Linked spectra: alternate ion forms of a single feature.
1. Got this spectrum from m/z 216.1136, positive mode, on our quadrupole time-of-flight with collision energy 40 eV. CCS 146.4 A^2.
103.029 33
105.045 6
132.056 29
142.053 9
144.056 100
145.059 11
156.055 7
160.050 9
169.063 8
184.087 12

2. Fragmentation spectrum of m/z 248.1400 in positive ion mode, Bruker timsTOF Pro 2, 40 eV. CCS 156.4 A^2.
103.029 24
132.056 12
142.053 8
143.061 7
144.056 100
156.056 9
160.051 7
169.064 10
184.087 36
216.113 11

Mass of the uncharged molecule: 247.1325 from 216.1136 as [M+H-CH3OH]+; 247.1327 from 248.1400 as [M+H]+.
1. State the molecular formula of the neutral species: C13H17N3O2
2. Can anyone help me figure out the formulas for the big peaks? from the [M+H]+ precursor, 216.113 C12H14N3O+, 184.087 C11H10N3+, 144.056 C8H6N3+, 132.056 C7H6N3+, 103.029 C6H3N2+
3. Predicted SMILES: C1(OC)CC(COC)N(c2ccc(C#N)cn2)C1
